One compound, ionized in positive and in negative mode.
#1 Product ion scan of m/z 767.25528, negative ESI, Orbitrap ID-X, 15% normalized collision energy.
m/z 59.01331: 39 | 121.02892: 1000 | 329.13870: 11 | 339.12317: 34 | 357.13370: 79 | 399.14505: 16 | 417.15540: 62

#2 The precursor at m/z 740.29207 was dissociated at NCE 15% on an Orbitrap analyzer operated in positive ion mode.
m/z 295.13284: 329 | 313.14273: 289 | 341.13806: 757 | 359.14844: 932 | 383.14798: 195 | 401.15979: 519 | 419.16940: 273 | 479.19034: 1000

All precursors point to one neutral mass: 722.2571 from 767.25528 as [M+HCOO]-; 722.2582 from 740.29207 as [M+NH4]+.
Q: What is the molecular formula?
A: C38H42O14
Q: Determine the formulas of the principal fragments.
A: from the [M+HCOO]- precursor, 121.02892 C7H5O2-, 59.01331 C2H3O2-
Q: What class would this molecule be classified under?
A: Organic acids and derivatives / Carboxylic acids and derivatives
Q: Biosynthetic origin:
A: Terpenoids; Diterpenoids; Jatrophane diterpenoids
Q: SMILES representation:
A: C1(C)(C)C(=O)C(O)C(OC(=O)c2ccccc2)C(=C)C(OC(=O)c2ccccc2)C2C(OC(C)=O)C(C)(O)C(O)C2(OC(C)=O)C(=O)C(C)C2OC21
Q: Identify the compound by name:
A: Kansuinine B
Q: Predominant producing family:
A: Euphorbiaceae
